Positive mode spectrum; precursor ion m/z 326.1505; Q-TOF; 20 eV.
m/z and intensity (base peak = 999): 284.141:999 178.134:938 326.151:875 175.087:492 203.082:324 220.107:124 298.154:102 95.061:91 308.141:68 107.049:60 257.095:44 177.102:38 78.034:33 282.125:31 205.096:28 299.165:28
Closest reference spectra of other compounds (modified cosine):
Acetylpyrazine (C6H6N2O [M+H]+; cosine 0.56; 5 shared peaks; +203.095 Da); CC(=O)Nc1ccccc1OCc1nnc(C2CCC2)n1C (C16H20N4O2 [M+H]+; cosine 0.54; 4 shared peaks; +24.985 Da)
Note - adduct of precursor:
[M+H-H2O]+
Molecular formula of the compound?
C18H21N3O4
Which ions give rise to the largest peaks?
308.141 C18H18N3O2+; 298.154 C17H20N3O2+; 284.141 C16H18N3O2+; 257.095 C14H13N2O3+; 220.107 C11H14N3O2+; 203.082 C11H11N2O2+; 175.087 C10H11N2O+; 107.049 C7H7O+
Report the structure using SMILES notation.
O=C(O)C1C2CCN(C(=O)c3cccc(C(=O)N4CCCC4)n3)CC21
Chemical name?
rac-(1R,6S,7S)-3-[6-(pyrrolidine-1-carbonyl)pyridine-2-carbonyl]-3-azabicyclo[4.1.0]heptane-7-carboxylic acid
